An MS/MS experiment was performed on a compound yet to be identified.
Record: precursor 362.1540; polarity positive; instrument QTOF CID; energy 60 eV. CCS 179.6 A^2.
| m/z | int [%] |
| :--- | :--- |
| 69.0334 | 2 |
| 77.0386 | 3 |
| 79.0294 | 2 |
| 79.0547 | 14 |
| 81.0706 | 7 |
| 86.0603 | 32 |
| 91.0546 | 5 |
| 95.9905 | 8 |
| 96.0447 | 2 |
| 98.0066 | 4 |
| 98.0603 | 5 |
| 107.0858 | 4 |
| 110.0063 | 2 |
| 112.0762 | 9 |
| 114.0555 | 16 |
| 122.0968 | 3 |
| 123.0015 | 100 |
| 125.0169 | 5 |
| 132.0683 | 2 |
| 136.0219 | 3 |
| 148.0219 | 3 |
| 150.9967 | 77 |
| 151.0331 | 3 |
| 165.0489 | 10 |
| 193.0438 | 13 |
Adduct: [M+H]+
Neutral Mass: 361.1460
Precursor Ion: C18H24N3O3S+
Fragments: 150.9967 C6H3N2OS+, 123.0015 C5H3N2S+, 114.0555 C5H8NO2+, 86.0603 C4H8NO+, 79.0547 C6H7+
Formula: C18H23N3O3S
Rdbe: 9
Groups: carboxylic acid; tertiary amine; pyrrolidine; thiophene
Smiles: c1(CCCN2C(C(=O)O)CC3CCCCC32)nc(-c2cccs2)no1
